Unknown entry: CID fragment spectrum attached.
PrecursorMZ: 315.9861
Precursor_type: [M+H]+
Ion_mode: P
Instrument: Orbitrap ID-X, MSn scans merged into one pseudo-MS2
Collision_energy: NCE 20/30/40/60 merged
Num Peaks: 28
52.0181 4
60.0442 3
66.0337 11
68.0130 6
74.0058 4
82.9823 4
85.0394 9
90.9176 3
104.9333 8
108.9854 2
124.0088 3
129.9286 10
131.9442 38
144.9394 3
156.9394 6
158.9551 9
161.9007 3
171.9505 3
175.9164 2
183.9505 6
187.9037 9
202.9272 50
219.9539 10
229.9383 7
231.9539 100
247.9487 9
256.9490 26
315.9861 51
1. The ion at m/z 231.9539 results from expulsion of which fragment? C3H4N2O
2. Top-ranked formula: C9H10BrN5OS
3. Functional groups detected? thioether; pyrimidine; aryl bromide
4. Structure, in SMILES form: CSc1ncc(Br)c(NCc2nnc(C)o2)n1
